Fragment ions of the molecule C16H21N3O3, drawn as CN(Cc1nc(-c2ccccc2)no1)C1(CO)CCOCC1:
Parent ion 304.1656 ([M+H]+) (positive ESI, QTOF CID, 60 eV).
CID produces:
strong (>30%): 77.0389 119.0615
medium (5-30%): 79.0550 92.0500 97.0656 104.0499 131.0610 147.0557
